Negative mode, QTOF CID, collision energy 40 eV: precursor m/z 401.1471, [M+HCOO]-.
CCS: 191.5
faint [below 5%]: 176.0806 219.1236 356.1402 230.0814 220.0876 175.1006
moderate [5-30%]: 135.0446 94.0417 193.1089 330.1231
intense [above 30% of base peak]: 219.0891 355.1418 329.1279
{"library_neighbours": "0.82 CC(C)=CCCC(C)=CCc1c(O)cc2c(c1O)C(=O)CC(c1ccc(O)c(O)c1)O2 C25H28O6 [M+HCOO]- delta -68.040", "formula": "C18H20N4O4", "precursor_ion": "C19H21N4O6-", "fragments": "355.1418 C18H19N4O4-, 329.1279 C16H17N4O4-, 219.0891 C10H11N4O2-, 193.1089 C9H13N4O-, 135.0446 C8H7O2-, 94.0417 C4H4N3-", "neutral_losses": "CH2O2 (formic acid from the adduct) to 355.1418", "smiles": "O=C(NC1CCOCC1Nc1ccncn1)c1cccc2c1OCCO2"}
